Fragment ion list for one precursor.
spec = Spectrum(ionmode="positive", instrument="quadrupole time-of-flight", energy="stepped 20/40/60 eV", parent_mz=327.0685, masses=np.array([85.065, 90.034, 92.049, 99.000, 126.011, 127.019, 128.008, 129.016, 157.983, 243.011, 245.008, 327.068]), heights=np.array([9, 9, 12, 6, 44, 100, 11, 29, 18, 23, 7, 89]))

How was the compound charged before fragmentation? [M+H]+
Identify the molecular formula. C13H15ClN4O2S
Write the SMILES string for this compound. n1cc(Cl)ccc1CSc1n[nH]c(=O)n1CC1CCCO1
